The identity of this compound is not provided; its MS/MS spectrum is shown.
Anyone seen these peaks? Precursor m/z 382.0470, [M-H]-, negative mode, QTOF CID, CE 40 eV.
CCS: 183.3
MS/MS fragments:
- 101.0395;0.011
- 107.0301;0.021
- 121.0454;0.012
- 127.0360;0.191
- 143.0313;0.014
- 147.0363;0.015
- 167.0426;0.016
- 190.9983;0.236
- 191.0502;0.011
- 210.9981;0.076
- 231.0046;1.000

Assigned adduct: [M-H]-. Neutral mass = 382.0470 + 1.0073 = 383.0543 Da.
182 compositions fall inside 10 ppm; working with C16H12F3N3O3S (-2.3 ppm; RDBE 11).
Explaining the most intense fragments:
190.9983 C7H5F2O2S-, loss of C9H6FN3O
127.0360 C7H5F2-, loss of C9H6FN3O3S
Which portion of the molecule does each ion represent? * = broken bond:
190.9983 *S(=O)(=O)c1cccc(C(F)F)c1
127.0360 *c1cccc(C(F)F)c1
Everything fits 3-(difluoromethyl)-N-[5-(5-fluoro-2-methylphenyl)-1,3,4-oxadiazol-2-yl]benzene-1-sulfonamide, C16H12F3N3O3S, SMILES Cc1ccc(F)cc1-c1nnc(NS(=O)(=O)c2cccc(C(F)F)c2)o1.
